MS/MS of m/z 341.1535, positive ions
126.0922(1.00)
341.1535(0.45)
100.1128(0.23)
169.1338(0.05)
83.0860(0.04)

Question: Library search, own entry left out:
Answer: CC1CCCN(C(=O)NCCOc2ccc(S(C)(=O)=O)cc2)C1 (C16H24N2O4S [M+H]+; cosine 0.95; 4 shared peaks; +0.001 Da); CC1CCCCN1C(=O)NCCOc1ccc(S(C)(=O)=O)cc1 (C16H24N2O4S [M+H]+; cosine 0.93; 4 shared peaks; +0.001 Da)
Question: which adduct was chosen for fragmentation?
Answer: [M+H]+
Question: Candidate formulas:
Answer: C15H22FN4O2P (-0.6 ppm), C16H24N2O4S (+1.6 ppm), C14H29O5PS (-3.3 ppm), C14H26FO6P (+3.3 ppm); 58 CHNOPSFCl formulas within 10 ppm
Question: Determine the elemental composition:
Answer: C16H24N2O4S
Question: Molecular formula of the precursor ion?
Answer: C16H25N2O4S+
Question: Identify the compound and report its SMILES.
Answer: CC1CCN(C(=O)NCCOc2ccc(S(C)(=O)=O)cc2)CC1
Question: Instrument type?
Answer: Bruker timsTOF Pro 2
Question: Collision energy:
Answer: 20 eV
Question: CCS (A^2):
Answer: 189.0
